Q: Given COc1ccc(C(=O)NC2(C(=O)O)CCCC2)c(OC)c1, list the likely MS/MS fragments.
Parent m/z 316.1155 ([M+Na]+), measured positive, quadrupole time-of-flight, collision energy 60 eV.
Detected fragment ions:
122.037 | 100 C7H6O2+ / 165.055 | 88 C9H9O3+ / 150.032 | 41 / 107.013 | 34 / 92.026 | 25 C6H4O+ / 77.039 | 24 C6H5+ / 135.044 | 18 C8H7O2+ / 91.054 | 15 C7H7+ / 109.066 | 12 C7H9O+ / 79.018 | 11 C5H3O+ / 136.053 | 11 C8H8O2+ / 77.037 | 8 / 93.034 | 8 C6H5O+ / 94.048 | 8 / 79.056 | 5 C6H7+ / 107.046 | 3 C5H8NaO+ / 81.071 | 3 C6H9+
